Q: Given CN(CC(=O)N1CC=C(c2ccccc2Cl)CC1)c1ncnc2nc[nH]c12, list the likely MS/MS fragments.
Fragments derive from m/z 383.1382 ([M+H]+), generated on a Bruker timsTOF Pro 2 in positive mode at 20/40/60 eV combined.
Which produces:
mz <- c(162.0785, 190.0733, 383.1393, 135.0675, 148.0626, 219.0998, 121.0519, 119.0361, 134.0592)
intensity <- c(100, 72, 57, 11, 9, 6, 6, 3, 2)
ion <- c(NA, NA, "C19H20ClN6O+", NA, "C6H6N5+", "C9H11N6O+", NA, "C5H3N4+", "C8H8NO+")
